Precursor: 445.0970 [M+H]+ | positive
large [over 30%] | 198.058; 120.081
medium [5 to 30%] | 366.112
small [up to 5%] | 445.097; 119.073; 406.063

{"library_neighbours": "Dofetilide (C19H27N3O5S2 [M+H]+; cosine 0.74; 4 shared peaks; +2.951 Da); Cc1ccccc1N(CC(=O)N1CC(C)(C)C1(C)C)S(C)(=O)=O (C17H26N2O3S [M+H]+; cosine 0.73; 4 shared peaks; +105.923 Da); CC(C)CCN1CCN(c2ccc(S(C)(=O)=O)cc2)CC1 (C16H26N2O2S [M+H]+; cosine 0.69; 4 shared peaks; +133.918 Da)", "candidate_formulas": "C18H19F3N4O2S2 (-1.0 ppm), C28H16ClF3 (+1.0 ppm), C22H21ClN2O4S (-3.0 ppm); 177 CHNOPSFCl formulas within 5 ppm", "formula": "C22H21ClN2O4S", "fragments": "366.112 C21H19ClN2O2+, 198.058 C9H12NO2S+, 120.081 C8H10N+", "smiles": "c1cc(Cl)cc(NC(=O)C(C)N(c2ccccc2)S(C)(=O)=O)c1Oc1ccccc1", "instrument": "Orbitrap ID-X", "collision_energy": "15% (normalized)"}
